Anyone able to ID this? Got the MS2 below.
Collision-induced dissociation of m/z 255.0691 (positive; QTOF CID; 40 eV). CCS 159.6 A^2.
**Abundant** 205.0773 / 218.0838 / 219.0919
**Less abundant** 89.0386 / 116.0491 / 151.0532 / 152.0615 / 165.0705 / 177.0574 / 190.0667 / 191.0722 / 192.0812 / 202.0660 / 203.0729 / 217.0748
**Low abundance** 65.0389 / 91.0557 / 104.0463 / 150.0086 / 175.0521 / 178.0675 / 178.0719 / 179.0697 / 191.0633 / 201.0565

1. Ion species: [M+H-H2O]+
2. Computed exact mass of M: 272.0716
3. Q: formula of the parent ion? C15H12ClN2+
4. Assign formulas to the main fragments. 219.0919 C15H11N2+; 218.0838 C15H10N2+; 205.0773 C14H9N2+; 203.0729 C15H9N+; 202.0660 C15H8N+; 192.0812 C14H10N+; 190.0667 C14H8N+; 177.0574 C13H7N+
5. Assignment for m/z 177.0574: C13H7N+
6. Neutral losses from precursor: ClH (hydrogen chloride) to 219.0919
7. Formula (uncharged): C15H13ClN2O
8. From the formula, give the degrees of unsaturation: 10
9. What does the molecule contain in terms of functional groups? alcohol; aniline nitrogen; nitrile; benzene ring; aryl chloride
10. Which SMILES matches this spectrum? N#Cc1cccc(CNc2cc(CO)ccc2Cl)c1
11. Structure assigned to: 3-({[2-chloro-5-(hydroxymethyl)phenyl]amino}methyl)benzonitrile
